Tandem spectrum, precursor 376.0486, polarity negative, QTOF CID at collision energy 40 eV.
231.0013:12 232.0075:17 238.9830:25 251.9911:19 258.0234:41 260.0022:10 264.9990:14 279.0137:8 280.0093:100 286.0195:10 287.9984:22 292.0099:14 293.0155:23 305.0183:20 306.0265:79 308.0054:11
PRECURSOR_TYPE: [M-H]-
Neutral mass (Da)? 377.0554
Formula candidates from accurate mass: C15H12ClF4N3O2 (+1.2 ppm), C17H11F3N3O2P (+4.7 ppm), C15H11F4NO6 (+9.6 ppm), C21H12FNO3S (+9.8 ppm); 150 CHNOPSFCl formulas within 10 ppm
Predicted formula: C15H12ClF4N3O2
Top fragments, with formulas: 308.0054 C13H5ClF2N3O2-, 292.0099 C13H5ClF2N3O-, 280.0093 C12H5ClF2N3O-, 258.0234 C13H6ClFN3-, 232.0075 C11H4ClFN3-
Does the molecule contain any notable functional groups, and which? amide, benzene ring, imidazole, trifluoromethyl, aryl fluoride, aryl chloride
Write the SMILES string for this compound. O=C(NC(c1ccc(F)c(Cl)c1)C(F)(F)F)c1cn2c(n1)COCC2
